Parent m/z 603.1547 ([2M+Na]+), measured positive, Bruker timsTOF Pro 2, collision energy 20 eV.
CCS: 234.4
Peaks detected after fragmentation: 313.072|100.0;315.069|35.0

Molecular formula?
C15H15ClN2O2
